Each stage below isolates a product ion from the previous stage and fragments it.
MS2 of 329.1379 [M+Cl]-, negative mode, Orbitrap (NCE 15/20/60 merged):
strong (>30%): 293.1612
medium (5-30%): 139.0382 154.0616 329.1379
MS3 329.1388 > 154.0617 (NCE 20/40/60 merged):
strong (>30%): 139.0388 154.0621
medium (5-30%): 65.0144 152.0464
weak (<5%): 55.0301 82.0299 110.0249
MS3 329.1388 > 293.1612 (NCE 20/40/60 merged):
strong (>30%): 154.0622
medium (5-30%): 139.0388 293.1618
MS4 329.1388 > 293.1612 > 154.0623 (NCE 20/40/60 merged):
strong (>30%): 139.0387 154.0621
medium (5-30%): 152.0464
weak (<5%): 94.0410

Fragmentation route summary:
C14H22ClN4O3- -(C8H14ClNO)-> C6H8N3O2-
C14H22ClN4O3- -(ClH)-> C14H21N4O3- -(C8H13NO)-> C6H8N3O2-
- Best-fit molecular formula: C14H22N4O3
- SMILES: COC(=O)c1cc(NC(=O)NCC2(C(C)C)CC2)n(C)n1
